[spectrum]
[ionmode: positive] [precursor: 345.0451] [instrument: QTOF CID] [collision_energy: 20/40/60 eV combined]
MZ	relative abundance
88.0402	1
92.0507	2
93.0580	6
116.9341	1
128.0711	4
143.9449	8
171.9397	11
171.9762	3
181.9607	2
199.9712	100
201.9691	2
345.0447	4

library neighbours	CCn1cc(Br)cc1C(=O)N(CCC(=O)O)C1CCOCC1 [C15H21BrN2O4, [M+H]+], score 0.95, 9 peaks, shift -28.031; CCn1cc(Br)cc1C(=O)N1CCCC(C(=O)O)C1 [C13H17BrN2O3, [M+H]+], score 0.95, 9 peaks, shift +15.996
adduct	[M+H]+
formula	C13H17BrN2O4
smiles	CCn1cc(Br)cc1C(=O)N1CCOC(CC(=O)O)C1
